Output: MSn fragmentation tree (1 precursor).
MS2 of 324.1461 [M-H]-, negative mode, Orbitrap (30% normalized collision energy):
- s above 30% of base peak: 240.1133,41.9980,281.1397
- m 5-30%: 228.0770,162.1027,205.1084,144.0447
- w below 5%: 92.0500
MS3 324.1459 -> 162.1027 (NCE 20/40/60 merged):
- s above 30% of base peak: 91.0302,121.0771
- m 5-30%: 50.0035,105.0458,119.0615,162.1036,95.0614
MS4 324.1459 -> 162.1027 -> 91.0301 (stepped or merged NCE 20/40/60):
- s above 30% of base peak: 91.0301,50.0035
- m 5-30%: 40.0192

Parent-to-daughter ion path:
C17H18N5O2- -(C8H6N2O2)-> C9H12N3- -(C4H9N)-> C5H3N2-
formula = C17H19N5O2
smiles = CC1=C(C(=O)Nc2ccccc2)C(c2cn(C)nc2C)NC(=O)N1
name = 4-(1,3-dimethyl-1H-pyrazol-4-yl)-6-methyl-2-oxo-N-phenyl-1,2,3,4-tetrahydro-5-pyrimidinecarboxamide
